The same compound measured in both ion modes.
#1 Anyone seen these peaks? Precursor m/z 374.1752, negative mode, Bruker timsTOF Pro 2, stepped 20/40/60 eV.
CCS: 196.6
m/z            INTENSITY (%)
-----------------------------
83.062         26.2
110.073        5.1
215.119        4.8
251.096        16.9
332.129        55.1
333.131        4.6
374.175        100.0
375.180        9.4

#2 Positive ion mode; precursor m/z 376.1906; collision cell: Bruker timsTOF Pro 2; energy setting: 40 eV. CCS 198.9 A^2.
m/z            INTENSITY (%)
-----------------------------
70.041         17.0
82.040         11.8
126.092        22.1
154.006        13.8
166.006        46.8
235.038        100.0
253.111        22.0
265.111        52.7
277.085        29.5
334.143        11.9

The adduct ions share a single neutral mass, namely 375.1825 from 374.1752 as [M-H]-, 375.1833 from 376.1906 as [M+H]+.
{"formula": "C19H26ClN5O", "fragments": "from the [M+H]+ precursor, 277.085 C13H14ClN4O+, 265.111 C14H18ClN2O+, 235.038 C10H8ClN4O+, 166.006 C8H5ClNO+, 126.092 C7H12NO+", "smiles": "CC1CCCCN1C(=O)c1ccc(NCc2ncnn2C(C)C)cc1Cl"}
